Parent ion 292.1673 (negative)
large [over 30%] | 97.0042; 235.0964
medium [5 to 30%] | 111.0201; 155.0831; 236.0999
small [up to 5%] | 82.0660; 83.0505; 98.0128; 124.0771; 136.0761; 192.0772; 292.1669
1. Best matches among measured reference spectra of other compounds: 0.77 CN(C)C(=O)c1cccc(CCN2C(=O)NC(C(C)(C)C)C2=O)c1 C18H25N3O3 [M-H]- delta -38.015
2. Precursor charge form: [M-H]-
3. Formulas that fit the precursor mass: C15H23N3O3 (+2.2 ppm), C13H28NO4P (-3.5 ppm), C13H20FN7 (-6.3 ppm); 13 CHNOPSFCl formulas within 10 ppm
4. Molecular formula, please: C15H23N3O3
5. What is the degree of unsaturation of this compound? 6
6. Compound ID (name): (5S)-5-[(2S)-butan-2-yl]-3-[2-(3,5-dimethyl-1,2-oxazol-4-yl)propyl]imidazolidine-2,4-dione
7. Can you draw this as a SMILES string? CCC(C)C1NC(=O)N(CC(C)c2c(C)noc2C)C1=O
8. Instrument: Bruker timsTOF Pro 2
9. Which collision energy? 40 eV
